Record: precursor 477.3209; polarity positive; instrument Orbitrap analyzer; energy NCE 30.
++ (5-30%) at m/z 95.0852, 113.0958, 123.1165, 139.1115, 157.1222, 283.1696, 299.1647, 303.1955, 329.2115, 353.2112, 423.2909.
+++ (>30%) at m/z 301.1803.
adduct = [M+H-H2O]+
formula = C28H46O7
fragments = 329.2115 C21H29O3+, 301.1803 C19H25O3+, 283.1696 C19H23O2+, 113.0958 C7H13O+, 95.0852 C7H11+
class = Bile acids, alcohols and derivatives
np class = Terpenoids; Steroids; Ecdysteroids
smiles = CC(CC(O)C(C)(O)C1CCC2(O)C3=CC(=O)C4CC(O)C(O)CC4(C)C3CCC12C)C(C)(C)O
name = Makisteron-A
reported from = Taxus cuspidata, Rhaponticum carthamoides, among others
